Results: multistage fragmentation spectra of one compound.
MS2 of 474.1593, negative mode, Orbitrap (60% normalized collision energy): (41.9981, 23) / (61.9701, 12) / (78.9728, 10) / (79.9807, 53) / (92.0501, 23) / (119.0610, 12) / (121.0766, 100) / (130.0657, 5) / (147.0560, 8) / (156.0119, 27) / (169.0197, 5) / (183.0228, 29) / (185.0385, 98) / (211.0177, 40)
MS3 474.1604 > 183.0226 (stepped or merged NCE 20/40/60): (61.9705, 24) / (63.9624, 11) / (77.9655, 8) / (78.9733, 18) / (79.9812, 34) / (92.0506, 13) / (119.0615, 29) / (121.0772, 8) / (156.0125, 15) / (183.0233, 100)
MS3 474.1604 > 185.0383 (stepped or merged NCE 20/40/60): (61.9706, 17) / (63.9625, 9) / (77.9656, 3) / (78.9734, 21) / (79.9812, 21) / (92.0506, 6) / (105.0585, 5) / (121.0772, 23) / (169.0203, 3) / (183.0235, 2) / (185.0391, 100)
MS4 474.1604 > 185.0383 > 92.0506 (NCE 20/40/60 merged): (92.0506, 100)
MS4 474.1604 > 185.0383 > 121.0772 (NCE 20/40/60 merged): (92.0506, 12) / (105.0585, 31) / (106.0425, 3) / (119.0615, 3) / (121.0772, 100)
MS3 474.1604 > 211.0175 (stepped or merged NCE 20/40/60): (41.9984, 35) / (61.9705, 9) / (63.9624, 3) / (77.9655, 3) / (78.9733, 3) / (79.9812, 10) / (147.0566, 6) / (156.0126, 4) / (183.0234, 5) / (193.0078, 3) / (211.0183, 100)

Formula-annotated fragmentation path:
C25H24N5O3S- -(C18H17N3O)-> C7H7N2O2S-
C25H24N5O3S- -(C18H15N3O)-> C7H9N2O2S- -(O2S)-> C7H9N2-
C25H24N5O3S- -(C17H17N3)-> C8H7N2O3S-
{"adduct": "[M-H]-", "formula": "C25H25N5O3S", "smiles": "NS(=O)(=O)c1cccc(CNC(=O)NCc2cn(Cc3ccccc3)nc2-c2ccccc2)c1"}
